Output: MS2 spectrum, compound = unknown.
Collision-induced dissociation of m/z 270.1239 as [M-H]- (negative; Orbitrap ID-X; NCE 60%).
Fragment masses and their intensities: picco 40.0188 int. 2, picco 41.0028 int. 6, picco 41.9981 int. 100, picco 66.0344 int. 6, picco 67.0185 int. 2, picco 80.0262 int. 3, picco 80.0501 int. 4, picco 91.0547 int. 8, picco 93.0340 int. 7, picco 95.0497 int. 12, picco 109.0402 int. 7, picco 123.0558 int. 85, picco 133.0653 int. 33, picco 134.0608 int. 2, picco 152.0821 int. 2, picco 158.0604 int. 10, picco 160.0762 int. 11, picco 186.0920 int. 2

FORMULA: C15H17N3O2
SMILES: Cc1ccc(C(=O)N2CCC(c3cc(O)[nH]n3)C2)cc1
NAME: 3-[1-(4-methylbenzoyl)pyrrolidin-3-yl]-1H-pyrazol-5-ol
